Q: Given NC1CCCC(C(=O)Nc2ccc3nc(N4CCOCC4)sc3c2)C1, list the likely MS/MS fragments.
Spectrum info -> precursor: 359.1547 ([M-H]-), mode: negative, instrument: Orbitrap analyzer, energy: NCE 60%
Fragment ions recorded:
5–30 %	118.041	163.021 [C7H5N3S-]	176.028 [C8H6N3S-]	209.059	236.069	263.056
> 30 %	41.998 [CNO-]	174.997 [C8H3N2OS-]	189.036	190.007 [C8H4N3OS-]	216.023 [C10H6N3OS-]	232.018 [C10H6N3O2S-]	301.112 [C15H17N4OS-]
